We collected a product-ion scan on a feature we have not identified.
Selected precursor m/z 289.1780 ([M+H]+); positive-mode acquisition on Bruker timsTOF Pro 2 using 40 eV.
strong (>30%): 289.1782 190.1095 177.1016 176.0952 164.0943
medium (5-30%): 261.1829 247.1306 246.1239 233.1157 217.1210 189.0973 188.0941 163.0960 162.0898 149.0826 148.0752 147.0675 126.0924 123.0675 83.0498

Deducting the [M+H]+ adduct from the precursor gives 289.1780 - 1.0073 = 288.1707 Da.
Considering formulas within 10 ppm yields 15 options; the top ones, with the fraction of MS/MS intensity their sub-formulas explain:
C11H21FN6O2 -1.0 ppm, 42%
C12H25N4O2P -2.7 ppm, 68%
C14H20N6O +3.0 ppm, 94%
C13H25ClN4O -3.4 ppm, 47%
C13H24N2O5 +7.6 ppm, 45%
Note: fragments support C14H20N6O best. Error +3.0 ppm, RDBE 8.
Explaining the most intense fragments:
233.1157 C10H13N6O+, loss of C4H8
217.1210 C10H13N6+, loss of C4H8O
190.1095 C9H12N5+, loss of C5H9NO
176.0952 C8H10N5+, loss of C6H11NO
164.0943 C7H10N5+, loss of C7H11NO
149.0826 C7H9N4+, loss of C7H12N2O
147.0675 C7H7N4+, loss of C7H14N2O
126.0924 C7H12NO+, loss of C7H9N5
83.0498 C5H7O+, loss of C9H14N6
Which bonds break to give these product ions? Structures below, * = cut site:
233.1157 *C(=O)NCCN(*)c1nc(C)nc2c1cnn2C
190.1095 *CCN(*)c1nc(C)nc2c1cnn2C
176.0952 *CN(*)c1nc(C)nc2c1cnn2C
164.0943 *N(*)c1nc(C)nc2c1cnn2C
Identified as 4-{1,6-dimethyl-1H-pyrazolo[3,4-d]pyrimidin-4-yl}-3-propylpiperazin-2-one (C14H20N6O); SMILES: CCCC1C(=O)NCCN1c1nc(C)nc2c1cnn2C
